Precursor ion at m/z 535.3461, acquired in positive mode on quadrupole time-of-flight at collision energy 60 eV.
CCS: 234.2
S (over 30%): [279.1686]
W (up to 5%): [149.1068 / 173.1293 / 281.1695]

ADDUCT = [2M+Na]+
NEUTRAL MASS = 256.1787
FORMULA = C13H24N2O3
PRECURSOR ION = C26H48N4NaO6+
FRAGMENTS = 279.1686 C13H24N2NaO3+
GROUPS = amide, secondary amine, piperazine
SMILES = CC1CN(C(=O)COCC2CCCO2)CC(C)N1
